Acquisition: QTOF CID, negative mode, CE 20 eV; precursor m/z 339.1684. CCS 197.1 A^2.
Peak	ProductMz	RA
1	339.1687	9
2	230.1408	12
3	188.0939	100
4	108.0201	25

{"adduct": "[M-H]-", "neutral_mass": "340.1760", "candidate_formulas": "C16H20N8O (-1.0 ppm), C13H21FN8O2 (-4.3 ppm), C20H24N2O3 (-8.9 ppm); 39 CHNOPSFCl formulas within 10 ppm", "formula": "C16H20N8O", "precursor_ion": "C16H19N8O-", "smiles": "c1cnn(-c2nc(C)cc(C)n2)c1NC(=O)NCCCn1ccnc1"}
